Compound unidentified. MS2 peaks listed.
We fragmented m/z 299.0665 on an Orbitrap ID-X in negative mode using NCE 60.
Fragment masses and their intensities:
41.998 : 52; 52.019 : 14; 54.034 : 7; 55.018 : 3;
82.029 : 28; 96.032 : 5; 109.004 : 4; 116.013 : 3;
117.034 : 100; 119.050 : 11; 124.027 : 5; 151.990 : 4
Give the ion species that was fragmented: [M-H]-
Neutral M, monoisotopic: 300.0746
Precursor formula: C15H11N2O5-
Major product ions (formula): 124.027 C5H4N2O2-; 119.050 C8H7O-; 117.034 C8H5O-; 96.032 C4H4N2O-; 82.029 C4H4NO-; 54.034 C3H4N-; 52.019 C3H2N-; 41.998 CNO-
Any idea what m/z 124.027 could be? C5H4N2O2-
Which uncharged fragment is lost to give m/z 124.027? C10H7O3
Any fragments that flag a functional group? 41.998 = cyanate
Formula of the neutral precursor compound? C15H12N2O5
Ring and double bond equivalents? 11
Anyone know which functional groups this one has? carboxylic acid, amide, benzene ring, furan
Candidate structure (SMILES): c1(C(=O)O)oc2ccccc2c1CNC(=O)c1ncoc1C
